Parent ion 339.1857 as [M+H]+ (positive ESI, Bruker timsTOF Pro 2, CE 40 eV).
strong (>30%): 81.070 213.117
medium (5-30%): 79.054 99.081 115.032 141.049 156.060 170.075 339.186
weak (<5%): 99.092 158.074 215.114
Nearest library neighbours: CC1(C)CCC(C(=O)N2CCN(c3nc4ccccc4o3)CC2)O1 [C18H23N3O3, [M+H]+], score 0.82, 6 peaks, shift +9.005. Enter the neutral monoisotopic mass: 338.1776. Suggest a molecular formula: C16H26N4O2S. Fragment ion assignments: 213.117 C9H17N4S+; 170.075 C7H12N3S+; 156.060 C6H10N3S+; 141.049 C6H9N2S+; 115.032 C4H7N2S+; 99.081 C6H11O+; 81.070 C6H9+; 79.054 C6H7+. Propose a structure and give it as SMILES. CCc1nsc(N2CCCN(C(=O)C3CCC(CC)O3)CC2)n1.
